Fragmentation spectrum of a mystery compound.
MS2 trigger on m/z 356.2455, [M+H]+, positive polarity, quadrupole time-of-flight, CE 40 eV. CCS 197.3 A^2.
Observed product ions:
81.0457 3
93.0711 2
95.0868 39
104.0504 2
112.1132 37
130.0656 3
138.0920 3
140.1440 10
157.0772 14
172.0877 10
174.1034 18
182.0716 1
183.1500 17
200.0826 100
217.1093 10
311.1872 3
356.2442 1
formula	C20H29N5O
smiles	C1CC(CN(C)C)CCC1NC(=O)Nc1cn(-c2ccccc2)nc1C
name	1-{4-[(dimethylamino)methyl]cyclohexyl}-3-(3-methyl-1-phenyl-1H-pyrazol-4-yl)urea
